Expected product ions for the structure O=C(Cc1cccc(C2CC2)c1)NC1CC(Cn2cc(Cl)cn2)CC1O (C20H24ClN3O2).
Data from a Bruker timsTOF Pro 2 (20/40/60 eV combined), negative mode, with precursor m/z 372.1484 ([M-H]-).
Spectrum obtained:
**over 30%** 100.991 [C3H2ClN2-],372.150 [C20H23ClN3O2-]
**5 to 30%** 131.086 [C10H11-],240.052
**up to 5%** 110.061 [C6H8NO-],240.060
Collision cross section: 190.9
